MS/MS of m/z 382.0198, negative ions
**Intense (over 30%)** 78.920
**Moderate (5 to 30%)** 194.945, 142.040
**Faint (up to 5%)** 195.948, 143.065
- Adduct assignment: [M-H]-
- What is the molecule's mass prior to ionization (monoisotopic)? 383.0269
- Suggest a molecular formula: C18H14BrN3O2
- Main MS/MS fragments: 194.945 C8H4BrO-, 142.040 C8H4N3-, 78.920 Br-
- Give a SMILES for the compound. CN(Cc1nc2ccccc2[nH]1)C(=O)c1cc2cccc(Br)c2o1
- Instrument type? Bruker timsTOF Pro 2
- Which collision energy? 60 eV
- CCS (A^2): 185.7
